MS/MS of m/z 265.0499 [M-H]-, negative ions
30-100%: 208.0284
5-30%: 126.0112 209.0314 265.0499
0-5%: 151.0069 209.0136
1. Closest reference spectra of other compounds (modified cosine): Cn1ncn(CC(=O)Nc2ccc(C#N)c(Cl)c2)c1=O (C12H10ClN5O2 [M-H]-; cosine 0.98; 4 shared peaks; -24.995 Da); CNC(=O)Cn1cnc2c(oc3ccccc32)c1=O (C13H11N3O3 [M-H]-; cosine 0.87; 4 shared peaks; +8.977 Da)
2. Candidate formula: C11H11ClN4O2
3. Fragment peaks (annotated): 126.0112 C6H5ClN-
4. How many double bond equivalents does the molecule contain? 8
5. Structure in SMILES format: Cn1ncn(CC(=O)Nc2cccc(Cl)c2)c1=O
6. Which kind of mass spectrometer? Bruker timsTOF Pro 2
7. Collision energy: 20 eV
8. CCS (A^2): 159.8
